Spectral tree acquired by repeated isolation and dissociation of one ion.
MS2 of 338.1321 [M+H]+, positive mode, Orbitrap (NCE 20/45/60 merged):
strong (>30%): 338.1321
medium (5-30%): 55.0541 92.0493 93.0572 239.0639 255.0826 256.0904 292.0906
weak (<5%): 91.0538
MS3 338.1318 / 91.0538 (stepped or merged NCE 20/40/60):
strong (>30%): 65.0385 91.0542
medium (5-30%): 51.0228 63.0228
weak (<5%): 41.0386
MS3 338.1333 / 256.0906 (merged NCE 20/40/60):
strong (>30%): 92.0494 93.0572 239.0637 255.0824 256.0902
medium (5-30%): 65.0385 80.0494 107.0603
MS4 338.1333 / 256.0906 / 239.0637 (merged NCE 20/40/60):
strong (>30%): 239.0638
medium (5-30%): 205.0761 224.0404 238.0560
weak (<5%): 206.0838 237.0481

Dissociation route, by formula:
C19H20N3OS+, minus C5H6O gives C14H14N3S+, minus H3N gives C14H11N2S+
What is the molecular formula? C19H19N3OS. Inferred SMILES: Cc1cccc2sc(N(Cc3cccnc3)C(=O)C3CCC3)nc12.
